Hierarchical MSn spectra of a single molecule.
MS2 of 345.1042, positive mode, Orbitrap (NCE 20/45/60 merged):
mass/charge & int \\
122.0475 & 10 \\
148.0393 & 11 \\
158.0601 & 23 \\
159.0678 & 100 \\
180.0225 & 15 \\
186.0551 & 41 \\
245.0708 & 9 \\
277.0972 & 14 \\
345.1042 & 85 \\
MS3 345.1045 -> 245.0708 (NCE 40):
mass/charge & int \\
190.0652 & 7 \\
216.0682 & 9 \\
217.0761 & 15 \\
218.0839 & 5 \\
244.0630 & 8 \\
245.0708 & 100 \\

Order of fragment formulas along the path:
C18H15F2N2O3+ -(C2H6F2O2)-> C16H9N2O+
- Adduct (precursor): [M+H]+
- Formula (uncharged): C18H14F2N2O3
- Structure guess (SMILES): COc1ccc2nccc(C(=O)Nc3cccc(OC(F)F)c3)c2c1
